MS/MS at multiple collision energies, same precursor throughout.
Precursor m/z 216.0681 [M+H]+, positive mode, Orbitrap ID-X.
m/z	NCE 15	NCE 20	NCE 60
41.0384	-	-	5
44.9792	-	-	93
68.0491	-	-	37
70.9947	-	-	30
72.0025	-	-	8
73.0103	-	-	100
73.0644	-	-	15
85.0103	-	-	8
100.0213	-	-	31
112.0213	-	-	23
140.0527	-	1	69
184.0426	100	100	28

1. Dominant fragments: 184.0426 C8H10NO2S+, 140.0527 C7H10NS+, 100.0213 C4H6NS+, 73.0644 C4H9O+
2. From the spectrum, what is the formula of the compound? C9H13NO3S
3. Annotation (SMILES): COC(C)(C)c1nc(C)c(C(=O)O)s1
